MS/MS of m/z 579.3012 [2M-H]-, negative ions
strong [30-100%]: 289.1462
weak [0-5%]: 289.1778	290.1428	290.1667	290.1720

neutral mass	290.1543
formula	C15H19FN4O
precursor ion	C30H37F2N8O2-
instrument	Bruker timsTOF Pro 2
collision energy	20 eV
ccs	233.1
